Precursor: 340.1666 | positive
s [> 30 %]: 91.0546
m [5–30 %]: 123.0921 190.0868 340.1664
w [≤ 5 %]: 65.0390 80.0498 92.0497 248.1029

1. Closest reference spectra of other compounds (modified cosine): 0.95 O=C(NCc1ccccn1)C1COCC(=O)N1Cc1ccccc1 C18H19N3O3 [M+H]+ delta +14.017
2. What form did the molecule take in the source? [M+H]+
3. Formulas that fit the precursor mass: C19H21N3O3 (+3.0 ppm), C11H22F5N3O3 (+3.5 ppm), C12H18FN9O2 (+7.6 ppm); 43 CHNOPSFCl formulas within 10 ppm
4. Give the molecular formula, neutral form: C19H21N3O3
5. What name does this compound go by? 4-benzyl-N-methyl-5-oxo-N-[(pyridin-2-yl)methyl]morpholine-3-carboxamide
6. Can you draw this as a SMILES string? CN(Cc1ccccn1)C(=O)C1COCC(=O)N1Cc1ccccc1
7. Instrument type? Bruker timsTOF Pro 2
8. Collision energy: stepped 20/40/60 eV
9. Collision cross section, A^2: 176.4
